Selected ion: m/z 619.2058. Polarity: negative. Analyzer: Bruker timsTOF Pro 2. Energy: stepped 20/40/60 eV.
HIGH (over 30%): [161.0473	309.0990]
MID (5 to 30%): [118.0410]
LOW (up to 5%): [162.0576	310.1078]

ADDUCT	[2M-H]-
PRECURSOR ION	C32H27N8O6-
FRAGMENTS	309.0990 C16H13N4O3-, 161.0473 C7H5N4O-, 118.0410 C6H4N3-
FORMULA	C16H14N4O3
GROUPS	carboxylic acid; amide; benzene ring
SMILES	O=C(NCC(C(=O)O)c1ccccc1)c1ccc2[nH]nnc2c1
NAME	3-[(1H-1,2,3-benzotriazol-5-yl)formamido]-2-phenylpropanoic acid
